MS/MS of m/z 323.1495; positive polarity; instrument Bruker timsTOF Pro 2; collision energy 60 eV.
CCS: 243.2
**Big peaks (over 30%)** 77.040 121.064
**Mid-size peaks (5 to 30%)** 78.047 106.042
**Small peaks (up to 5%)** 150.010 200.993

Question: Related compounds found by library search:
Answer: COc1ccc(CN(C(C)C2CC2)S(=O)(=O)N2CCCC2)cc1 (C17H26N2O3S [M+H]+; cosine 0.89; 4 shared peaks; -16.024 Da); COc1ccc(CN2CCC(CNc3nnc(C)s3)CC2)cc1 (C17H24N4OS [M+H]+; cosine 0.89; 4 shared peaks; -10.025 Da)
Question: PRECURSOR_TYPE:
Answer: [M+H]+
Question: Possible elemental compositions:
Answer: C15H22ClF3N2 (-0.4 ppm), C18H18N4O2 (-2.3 ppm), C13H21F3N4S (-5.2 ppm), C17H23ClN2O2 (-8.0 ppm), C13H24ClFN4S (+8.7 ppm); 38 CHNOPSFCl formulas within 10 ppm
Question: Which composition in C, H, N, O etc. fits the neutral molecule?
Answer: C18H18N4O2
Question: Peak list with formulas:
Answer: 121.064 C8H9O+; 78.047 C6H6+; 77.040 C6H5+
Question: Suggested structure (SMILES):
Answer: c12ncccn1cc(C(=O)N(CC=C)Cc1ccc(OC)cc1)n2
